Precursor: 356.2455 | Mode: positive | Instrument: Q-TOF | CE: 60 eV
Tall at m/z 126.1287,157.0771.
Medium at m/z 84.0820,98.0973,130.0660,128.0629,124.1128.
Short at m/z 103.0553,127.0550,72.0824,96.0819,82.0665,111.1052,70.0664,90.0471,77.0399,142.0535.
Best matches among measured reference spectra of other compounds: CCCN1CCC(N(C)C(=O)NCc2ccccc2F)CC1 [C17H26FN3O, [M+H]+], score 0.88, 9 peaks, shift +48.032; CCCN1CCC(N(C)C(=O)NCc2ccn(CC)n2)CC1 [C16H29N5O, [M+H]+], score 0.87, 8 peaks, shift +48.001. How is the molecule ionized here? [M+H]+. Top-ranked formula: C20H29N5O. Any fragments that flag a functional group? 84.0820 = tetrahydropyridinium (piperidine type). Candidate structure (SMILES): CCCN1CCC(N(C)C(=O)NCc2ccc(-n3cccn3)cc2)CC1.
